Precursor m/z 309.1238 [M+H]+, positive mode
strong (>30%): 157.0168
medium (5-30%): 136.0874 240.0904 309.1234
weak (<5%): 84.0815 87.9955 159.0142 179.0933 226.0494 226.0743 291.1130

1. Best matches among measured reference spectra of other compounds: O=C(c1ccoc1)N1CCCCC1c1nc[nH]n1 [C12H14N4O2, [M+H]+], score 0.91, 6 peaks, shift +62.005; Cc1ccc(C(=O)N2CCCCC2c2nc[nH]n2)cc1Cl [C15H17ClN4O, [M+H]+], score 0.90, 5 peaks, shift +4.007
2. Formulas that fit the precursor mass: C13H17ClN6O (+4.2 ppm), C12H17N6O2P (+4.7 ppm), C13H22F2N2S2 (-8.8 ppm); 44 CHNOPSFCl formulas within 10 ppm
3. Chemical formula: C13H17ClN6O
4. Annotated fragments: 240.0904 C11H15ClN3O+, 157.0168 C6H6ClN2O+, 136.0874 C7H10N3+, 84.0815 C5H10N+
5. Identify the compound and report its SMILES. Cc1c(Cl)c(C(=O)N2CCCCC2c2nc[nH]n2)nn1C
6. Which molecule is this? 1-(4-chloro-1,5-dimethyl-1H-pyrazole-3-carbonyl)-2-(1H-1,2,4-triazol-3-yl)piperidine
7. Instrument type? Bruker timsTOF Pro 2
8. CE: 20/40/60 eV combined
9. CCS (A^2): 169.5
